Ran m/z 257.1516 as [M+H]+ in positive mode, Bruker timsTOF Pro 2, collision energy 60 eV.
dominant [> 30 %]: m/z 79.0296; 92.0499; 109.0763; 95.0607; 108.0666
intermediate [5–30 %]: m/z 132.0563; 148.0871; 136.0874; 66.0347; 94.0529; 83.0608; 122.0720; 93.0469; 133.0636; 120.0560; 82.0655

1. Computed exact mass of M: 256.1436
2. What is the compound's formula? C13H16N6
3. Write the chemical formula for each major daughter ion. 148.0871 C8H10N3+, 136.0874 C7H10N3+, 132.0563 C7H6N3+, 95.0607 C5H7N2+, 94.0529 C5H6N2+, 83.0608 C4H7N2+, 79.0296 C4H3N2+, 66.0347 C4H4N+
4. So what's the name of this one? 4-methyl-6-[4-(pyrazin-2-yl)piperazin-1-yl]pyrimidine
5. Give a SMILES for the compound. Cc1cc(N2CCN(c3cnccn3)CC2)ncn1
